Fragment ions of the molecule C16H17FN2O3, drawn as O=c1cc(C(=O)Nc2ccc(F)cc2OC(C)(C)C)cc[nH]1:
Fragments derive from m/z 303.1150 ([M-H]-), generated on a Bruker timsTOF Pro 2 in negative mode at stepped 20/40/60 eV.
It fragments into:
minor: 136.020 [C7H3FNO-]
moderate: 229.042 [C12H6FN2O2-] 303.116 [C16H16FN2O3-]
major: 152.015 [C7H3FNO2-] 246.045 [C12H7FN2O3-] 247.053 [C12H8FN2O3-]
Ion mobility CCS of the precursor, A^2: 170.1
